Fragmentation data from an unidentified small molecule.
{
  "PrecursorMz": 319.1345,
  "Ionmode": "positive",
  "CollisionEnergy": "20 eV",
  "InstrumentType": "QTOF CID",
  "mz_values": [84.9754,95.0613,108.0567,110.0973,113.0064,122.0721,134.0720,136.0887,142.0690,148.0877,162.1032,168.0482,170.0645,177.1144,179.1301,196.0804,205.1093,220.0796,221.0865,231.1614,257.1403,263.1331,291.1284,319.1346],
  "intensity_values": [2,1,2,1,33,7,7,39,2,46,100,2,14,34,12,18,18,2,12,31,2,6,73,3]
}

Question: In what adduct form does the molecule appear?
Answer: [M+H]+
Question: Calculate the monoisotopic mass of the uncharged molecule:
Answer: 318.1263
Question: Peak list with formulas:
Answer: 177.1144 C9H13N4+, 162.1032 C9H12N3+, 148.0877 C8H10N3+
Question: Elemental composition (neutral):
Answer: C14H18N6OS
Question: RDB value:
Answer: 9
Question: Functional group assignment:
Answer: amide; aniline nitrogen
Question: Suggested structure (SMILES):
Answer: CCc1nnsc1C(=O)N1CCCN(c2cccnn2)CC1
